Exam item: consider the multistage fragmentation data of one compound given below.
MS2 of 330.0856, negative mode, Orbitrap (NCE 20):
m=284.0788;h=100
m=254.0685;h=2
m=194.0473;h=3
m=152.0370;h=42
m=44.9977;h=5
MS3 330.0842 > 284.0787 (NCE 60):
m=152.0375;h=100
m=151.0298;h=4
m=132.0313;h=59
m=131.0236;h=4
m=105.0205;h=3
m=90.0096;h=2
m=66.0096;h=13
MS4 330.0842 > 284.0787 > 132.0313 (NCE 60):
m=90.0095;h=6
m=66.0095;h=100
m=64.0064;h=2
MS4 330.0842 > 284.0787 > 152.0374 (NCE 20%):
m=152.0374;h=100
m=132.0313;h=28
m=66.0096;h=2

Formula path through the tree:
C11H13FN5O6- -(CH2O2)-> C10H11FN5O4- -(C5H9FO4)-> C5H2N5-
C11H13FN5O6- -(CH2O2)-> C10H11FN5O4- -(C5H8O4)-> C5H3FN5-
Ionized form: [M+HCOO]-. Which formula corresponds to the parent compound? C10H12FN5O4. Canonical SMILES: Nc1nc(F)nc2c1ncn2C1OC(CO)C(O)C1O. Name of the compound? Fludarabine.
